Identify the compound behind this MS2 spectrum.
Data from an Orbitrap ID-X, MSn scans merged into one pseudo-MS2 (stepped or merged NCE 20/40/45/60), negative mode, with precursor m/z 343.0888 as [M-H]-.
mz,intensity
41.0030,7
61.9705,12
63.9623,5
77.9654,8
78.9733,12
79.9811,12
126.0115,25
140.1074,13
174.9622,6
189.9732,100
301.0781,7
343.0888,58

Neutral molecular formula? C15H21ClN2O3S. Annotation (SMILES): CC1CCN(C(=O)CCNS(=O)(=O)c2ccc(Cl)cc2)CC1. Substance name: 4-Chloro-N-[3-(4-methyl-piperidin-1-yl)-3-oxo-propyl]-benzenesulfonamide.
